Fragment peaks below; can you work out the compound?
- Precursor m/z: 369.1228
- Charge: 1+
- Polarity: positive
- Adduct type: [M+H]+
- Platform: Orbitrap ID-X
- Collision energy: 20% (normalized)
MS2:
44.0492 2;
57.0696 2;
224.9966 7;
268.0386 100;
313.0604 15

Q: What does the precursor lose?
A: C4H8 (butene) to 313.0604
Q: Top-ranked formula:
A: C15H20N4O5S
Q: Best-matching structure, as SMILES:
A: CC(NS(=O)(=O)c1ccc2[nH]c(=O)c(=O)[nH]c2c1)C(=O)NC(C)(C)C
